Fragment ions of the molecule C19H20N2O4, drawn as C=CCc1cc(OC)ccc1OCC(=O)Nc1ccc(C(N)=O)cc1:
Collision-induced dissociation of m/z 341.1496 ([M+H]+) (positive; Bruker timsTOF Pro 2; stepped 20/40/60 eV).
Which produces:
121.0652 306
135.0787 558
149.0611 372
160.0399 742
163.0760 999
164.0831 562
177.0662 843
177.0918 493
CCS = 192.6
